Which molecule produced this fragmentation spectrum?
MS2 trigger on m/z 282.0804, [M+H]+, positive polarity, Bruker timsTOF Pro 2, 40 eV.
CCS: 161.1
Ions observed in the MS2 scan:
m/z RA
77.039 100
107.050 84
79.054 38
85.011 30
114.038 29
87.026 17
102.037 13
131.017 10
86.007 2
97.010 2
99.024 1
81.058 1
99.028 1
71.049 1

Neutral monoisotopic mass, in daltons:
281.0722
Formula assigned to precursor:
C13H16NO4S+
Main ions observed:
131.017 C5H7O2S+; 114.038 C5H8NS+; 107.050 C7H7O+; 102.037 C4H8NS+; 87.026 C4H7S+; 85.011 C4H5S+; 79.054 C6H7+; 77.039 C6H5+
Ion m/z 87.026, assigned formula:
C4H7S+
Any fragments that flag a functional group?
77.039 = phenyl
Assigned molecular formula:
C13H15NO4S
Functional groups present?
carboxylic acid; amide; thioether; benzene ring
Identify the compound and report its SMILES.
O(CC(=O)NC1(C(=O)O)CCSC1)c1ccccc1
